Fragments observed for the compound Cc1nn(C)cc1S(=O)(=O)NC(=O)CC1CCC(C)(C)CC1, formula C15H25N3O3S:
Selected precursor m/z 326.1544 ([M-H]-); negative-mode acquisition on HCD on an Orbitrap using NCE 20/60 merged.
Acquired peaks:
mz         Abundance
41.998     16
77.965     10
79.981     6
95.061     17
133.008    8
159.023    8
174.034    66
326.154    100
